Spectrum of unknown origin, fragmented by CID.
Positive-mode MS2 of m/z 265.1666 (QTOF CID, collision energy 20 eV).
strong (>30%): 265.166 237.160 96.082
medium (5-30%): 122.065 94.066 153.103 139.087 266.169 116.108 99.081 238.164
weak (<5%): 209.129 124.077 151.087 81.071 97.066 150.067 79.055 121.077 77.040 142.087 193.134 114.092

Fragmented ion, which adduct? [M+H]+
Elemental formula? C13H20N4O2
Putative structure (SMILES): CC1(CNC(=O)C2CCc3[nH]nnc3C2)CCOC1
